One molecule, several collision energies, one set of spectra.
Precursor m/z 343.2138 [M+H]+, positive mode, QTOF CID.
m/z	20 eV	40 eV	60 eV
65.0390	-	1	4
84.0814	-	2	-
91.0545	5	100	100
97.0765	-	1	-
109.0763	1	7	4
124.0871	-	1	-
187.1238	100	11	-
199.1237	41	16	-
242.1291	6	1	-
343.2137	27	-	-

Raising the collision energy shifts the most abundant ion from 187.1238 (C12H15N2+) to 91.0545 (C7H7+).
FORMULA: C19H26N4O2
SMILES: Cc1nn(Cc2ccccc2)c(C)c1CNC(=O)NCC1(O)CCC1
